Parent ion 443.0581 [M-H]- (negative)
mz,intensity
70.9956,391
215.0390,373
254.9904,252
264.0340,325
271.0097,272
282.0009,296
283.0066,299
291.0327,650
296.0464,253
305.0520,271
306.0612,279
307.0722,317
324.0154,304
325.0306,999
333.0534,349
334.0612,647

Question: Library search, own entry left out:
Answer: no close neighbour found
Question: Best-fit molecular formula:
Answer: C20H17ClN4O4S
Question: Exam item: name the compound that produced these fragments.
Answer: PROTAC BET-binding moiety 2
Question: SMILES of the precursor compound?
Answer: COC(=O)CC1N=C(c2ccc(Cl)cc2)c2c(sc(C(=O)O)c2C)-n2c(C)nnc21
Question: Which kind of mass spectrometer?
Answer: Orbitrap ID-X
Question: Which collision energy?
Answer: 60% (normalized)
